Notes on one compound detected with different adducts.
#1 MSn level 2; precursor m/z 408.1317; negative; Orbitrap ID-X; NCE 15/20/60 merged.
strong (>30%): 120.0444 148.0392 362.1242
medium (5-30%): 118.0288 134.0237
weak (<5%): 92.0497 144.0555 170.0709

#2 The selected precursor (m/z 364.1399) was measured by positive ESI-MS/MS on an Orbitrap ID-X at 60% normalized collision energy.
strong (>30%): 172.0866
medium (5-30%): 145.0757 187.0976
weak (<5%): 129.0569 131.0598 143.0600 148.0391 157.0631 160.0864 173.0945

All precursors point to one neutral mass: 363.1335 from 408.1317 as [M+HCOO]-; 363.1326 from 364.1399 as [M+H]+.
Molecular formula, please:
C19H17N5O3
Identify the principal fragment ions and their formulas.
from the [M+H]+ precursor, 187.0976 C10H11N4+; 172.0866 C10H10N3+; 160.0864 C9H10N3+; 148.0391 C8H6NO2+; 143.0600 C9H7N2+
SMILES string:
Cn1nc(-c2cccnc2)cc1CNC(=O)Cn1c(=O)oc2ccccc21
